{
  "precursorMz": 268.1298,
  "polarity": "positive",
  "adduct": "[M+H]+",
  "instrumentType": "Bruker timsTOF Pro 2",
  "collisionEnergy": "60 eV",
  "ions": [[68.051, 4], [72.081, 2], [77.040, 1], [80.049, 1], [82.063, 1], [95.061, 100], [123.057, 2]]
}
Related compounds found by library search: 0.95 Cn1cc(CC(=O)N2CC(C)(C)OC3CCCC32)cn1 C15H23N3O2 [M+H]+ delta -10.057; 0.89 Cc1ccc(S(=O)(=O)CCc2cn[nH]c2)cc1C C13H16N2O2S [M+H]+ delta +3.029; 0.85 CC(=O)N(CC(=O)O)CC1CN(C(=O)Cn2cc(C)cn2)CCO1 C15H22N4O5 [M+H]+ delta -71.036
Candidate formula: C12H17N3O4
Peak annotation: 95.061 C5H7N2+; 68.051 C4H6N+
Which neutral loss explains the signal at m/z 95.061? C7H11NO4
Total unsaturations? 6
Proposed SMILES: c1nn(C)cc1CC(=O)N1CC(C)OC(C(=O)O)C1
